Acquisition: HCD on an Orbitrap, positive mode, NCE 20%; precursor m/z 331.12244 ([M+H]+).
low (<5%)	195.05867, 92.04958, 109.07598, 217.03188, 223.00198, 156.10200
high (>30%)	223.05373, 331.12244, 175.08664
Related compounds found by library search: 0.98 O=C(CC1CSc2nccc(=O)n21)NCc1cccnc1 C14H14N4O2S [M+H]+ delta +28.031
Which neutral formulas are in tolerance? C16H18N4O2S (+0.4 ppm), C12H21ClF2N2O4 (-1.9 ppm), C14H23N2O3PS (-4.7 ppm); 30 CHNOPSFCl formulas within 5 ppm
So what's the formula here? C16H18N4O2S
Which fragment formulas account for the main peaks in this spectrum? 223.05373 C10H11N2O2S+; 175.08664 C10H11N2O+
Which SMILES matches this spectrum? CCc1cc(=O)n2c(n1)SCC2CC(=O)NCc1ccncc1
